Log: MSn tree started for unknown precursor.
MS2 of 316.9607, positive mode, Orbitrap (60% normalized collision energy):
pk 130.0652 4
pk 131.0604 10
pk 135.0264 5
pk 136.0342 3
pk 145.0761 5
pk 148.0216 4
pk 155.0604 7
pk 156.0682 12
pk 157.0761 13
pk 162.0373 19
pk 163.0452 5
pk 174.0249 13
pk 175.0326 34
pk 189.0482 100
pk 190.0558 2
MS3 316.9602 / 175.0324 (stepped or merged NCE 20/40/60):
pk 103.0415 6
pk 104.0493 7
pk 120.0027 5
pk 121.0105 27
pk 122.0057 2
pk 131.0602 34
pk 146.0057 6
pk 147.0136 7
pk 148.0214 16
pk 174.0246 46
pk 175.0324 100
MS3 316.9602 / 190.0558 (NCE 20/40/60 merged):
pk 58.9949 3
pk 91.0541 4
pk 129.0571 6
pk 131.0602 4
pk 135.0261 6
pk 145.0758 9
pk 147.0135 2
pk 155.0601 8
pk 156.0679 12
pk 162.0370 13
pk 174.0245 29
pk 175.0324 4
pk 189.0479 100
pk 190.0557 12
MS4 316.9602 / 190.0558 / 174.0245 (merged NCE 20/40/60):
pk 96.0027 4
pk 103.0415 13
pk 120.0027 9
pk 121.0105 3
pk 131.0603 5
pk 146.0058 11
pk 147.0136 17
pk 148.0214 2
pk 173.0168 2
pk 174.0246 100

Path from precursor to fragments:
C10H10IN2S+, minus CH3I gives C9H7N2S+
C10H10IN2S+, minus I gives C10H10N2S+, minus CH4 gives C9H6N2S+
adduct	[M+H]+
formula	C10H9IN2S
smiles	Cc1sc(C)c(-c2ccncn2)c1I
name	4-(4-iodo-2,5-dimethyl-3-thienyl)pyrimidine
